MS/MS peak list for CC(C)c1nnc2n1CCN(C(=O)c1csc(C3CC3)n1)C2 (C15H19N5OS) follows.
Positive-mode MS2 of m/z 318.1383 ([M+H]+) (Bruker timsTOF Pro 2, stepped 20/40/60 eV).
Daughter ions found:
80.0493 (54), 97.0108 (160), 124.0219 (192, C6H6NS+), 152.0170 (999, C7H6NOS+), 154.0136 (51), 166.1216 (21), 195.0590 (28, C9H11N2OS+), 318.1392 (967, C15H20N5OS+)
Collision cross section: 179.6
